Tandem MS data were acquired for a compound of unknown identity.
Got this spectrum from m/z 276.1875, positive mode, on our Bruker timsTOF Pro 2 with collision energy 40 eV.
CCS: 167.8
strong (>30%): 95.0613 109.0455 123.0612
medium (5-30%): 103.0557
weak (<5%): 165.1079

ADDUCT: [M+H]+
FORMULA: C16H22FN3
SMILES: c1cc(F)ccc1C(NCc1c[nH]nc1C)C(C)(C)C
